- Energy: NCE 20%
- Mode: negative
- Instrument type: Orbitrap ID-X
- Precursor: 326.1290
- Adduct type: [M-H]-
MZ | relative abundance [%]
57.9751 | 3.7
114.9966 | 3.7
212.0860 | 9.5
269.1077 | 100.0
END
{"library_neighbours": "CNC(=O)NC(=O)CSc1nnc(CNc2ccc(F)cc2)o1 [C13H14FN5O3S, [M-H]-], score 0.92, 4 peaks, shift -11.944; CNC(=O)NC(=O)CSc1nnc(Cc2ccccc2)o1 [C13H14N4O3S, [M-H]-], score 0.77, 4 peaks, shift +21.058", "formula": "C13H21N5O3S", "groups": "amide, imide, tertiary amine, urea, thioether, piperidine", "smiles": "CNC(=O)NC(=O)CSc1nnc(CN2CCC(C)CC2)o1"}
